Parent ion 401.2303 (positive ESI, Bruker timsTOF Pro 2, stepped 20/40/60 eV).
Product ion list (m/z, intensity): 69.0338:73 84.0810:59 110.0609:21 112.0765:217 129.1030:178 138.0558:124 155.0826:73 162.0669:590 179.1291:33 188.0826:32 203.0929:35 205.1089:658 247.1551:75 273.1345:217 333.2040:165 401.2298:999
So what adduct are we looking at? [M+H]+. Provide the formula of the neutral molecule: C20H28N6O3. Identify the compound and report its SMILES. CC1CN(C(=O)Nc2ccc(N3CCN(C(=O)C4CC4)CC3)nc2)CC1C(N)=O.
